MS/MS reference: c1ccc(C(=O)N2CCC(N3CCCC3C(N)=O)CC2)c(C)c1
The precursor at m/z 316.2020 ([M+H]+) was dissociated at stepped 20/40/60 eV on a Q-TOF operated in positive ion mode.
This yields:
119.049: 1.000 <C8H7O+>, 91.054: 0.570 <C7H7+>, 316.202: 0.530 <C18H26N3O2+>, 110.097: 0.248 <C7H12N+>, 271.181: 0.182 <C17H23N2O+>, 202.123: 0.077 <C13H16NO+>, 127.087: 0.050 <C6H11N2O+>, 70.065: 0.033 <C4H8N+>
Collision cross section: 180.7
